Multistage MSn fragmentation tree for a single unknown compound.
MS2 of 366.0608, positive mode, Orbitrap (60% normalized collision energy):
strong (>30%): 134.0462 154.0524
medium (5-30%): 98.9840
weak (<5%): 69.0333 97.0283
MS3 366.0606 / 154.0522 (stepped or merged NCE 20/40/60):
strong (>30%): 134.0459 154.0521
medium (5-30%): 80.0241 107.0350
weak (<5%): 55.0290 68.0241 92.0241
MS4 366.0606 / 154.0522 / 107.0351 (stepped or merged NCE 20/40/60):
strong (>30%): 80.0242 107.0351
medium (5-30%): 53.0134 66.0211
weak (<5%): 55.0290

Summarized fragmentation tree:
C10H14FN5O7P+, minus C5H9O7P gives C5H5FN5+, minus CH2FN gives C4H3N4+
Adduct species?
[M+H]+
What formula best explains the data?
C10H13FN5O7P
Elucidated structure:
O=P(O)(O)OCC1OC(n2cnc3c(N)nc(F)nc32)C(O)C1O
Name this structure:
fludarabine phosphate
